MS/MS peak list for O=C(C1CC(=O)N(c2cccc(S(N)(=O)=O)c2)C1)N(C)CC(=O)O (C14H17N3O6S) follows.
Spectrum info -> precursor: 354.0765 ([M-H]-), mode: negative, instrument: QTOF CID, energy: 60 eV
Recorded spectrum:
<77.966, 183> (NO2S-)
<79.981, 999> (H2NO2S-)
<107.062, 198> (C6H7N2-)
<111.033, 370> (C5H5NO2-)
<119.061, 250> (C7H7N2-)
<133.041, 845> (C7H5N2O-)
<143.062, 264>
<157.053, 498>
<171.023, 175> (C6H7N2O2S-)
<183.024, 515> (C7H7N2O2S-)
<197.003, 816> (C7H5N2O3S-)
<237.033, 200> (C10H9N2O3S-)
CCS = 174.0
